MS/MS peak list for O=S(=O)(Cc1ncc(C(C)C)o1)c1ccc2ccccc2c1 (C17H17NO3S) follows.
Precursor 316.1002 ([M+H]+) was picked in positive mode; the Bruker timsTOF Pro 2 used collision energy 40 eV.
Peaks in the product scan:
BEGIN PEAKS
	67.042 (3) "C4H5N+"
	68.050 (9) "C4H6N+"
	69.070 (3)
	77.039 (6) "C6H5+"
	79.054 (17)
	80.050 (13) "C5H6N+"
	81.057 (21) "C5H7N+"
	82.065 (57) "C5H8N+"
	83.050 (3)
	84.045 (4) "C4H6NO+"
	94.066 (24) "C6H8N+"
	96.081 (42) "C6H10N+"
	97.065 (4)
	110.060 (97) "C6H8NO+"
	124.076 (91) "C7H10NO+"
	125.084 (100) "C7H11NO+"
	147.026 (8) "C9H7S+"
	175.022 (15) "C10H7OS+"
END PEAKS
